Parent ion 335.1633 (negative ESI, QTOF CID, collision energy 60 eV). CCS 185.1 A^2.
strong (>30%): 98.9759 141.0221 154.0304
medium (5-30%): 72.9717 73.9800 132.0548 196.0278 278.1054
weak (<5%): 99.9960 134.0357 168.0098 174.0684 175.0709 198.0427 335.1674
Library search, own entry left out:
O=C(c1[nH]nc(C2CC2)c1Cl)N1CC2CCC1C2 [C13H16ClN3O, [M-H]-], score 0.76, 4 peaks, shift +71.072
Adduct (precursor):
[M-H]-
Which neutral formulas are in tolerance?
C16H29ClO5 (+0.7 ppm), C17H33ClS2 (-1.9 ppm), C17H25ClN4O (-3.3 ppm), C14H28N2O5S (-3.9 ppm), C12H25ClN6O3 (+8.7 ppm); 40 CHNOPSFCl formulas within 10 ppm
Composition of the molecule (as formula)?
C17H25ClN4O
Can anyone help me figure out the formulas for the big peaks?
278.1054 C14H17ClN3O-, 196.0278 C8H7ClN3O-, 141.0221 C6H6ClN2-, 132.0548 C7H6N3-, 98.9759 C3ClN2-
Which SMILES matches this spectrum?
CC(C)N1C2CCC1CN(C(=O)c1[nH]nc(C3CC3)c1Cl)CC2
Best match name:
3-(4-chloro-3-cyclopropyl-1H-pyrazole-5-carbonyl)-9-(propan-2-yl)-3,9-diazabicyclo[4.2.1]nonane
